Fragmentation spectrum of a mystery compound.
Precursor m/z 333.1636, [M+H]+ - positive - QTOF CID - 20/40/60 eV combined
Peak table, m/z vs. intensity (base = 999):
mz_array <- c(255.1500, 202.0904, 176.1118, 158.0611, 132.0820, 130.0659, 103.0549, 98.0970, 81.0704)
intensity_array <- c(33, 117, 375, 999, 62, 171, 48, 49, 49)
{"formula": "C18H24N2O2S", "smiles": "c1(C(=O)NC2CCCC(S(=O)CC)C2)c(C)[nH]c2ccccc12"}
